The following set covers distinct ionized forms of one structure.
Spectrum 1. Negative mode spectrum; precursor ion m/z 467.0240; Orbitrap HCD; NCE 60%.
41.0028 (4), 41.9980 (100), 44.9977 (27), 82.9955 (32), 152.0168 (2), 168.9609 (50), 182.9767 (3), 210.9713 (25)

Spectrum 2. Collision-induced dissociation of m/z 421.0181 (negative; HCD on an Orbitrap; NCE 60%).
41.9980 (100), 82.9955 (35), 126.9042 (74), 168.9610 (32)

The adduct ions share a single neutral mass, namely 422.0258 from 467.0240 as [M+HCOO]-, 422.0254 from 421.0181 as [M-H]-.
formula	C19H16Cl2N2O3S
fragments	from the [M-H]- precursor, 82.9955 C4H3S-; 41.9980 CNO-
smiles	O=C(NCCCNC(=O)c1cccs1)c1ccc(-c2ccc(Cl)c(Cl)c2)o1
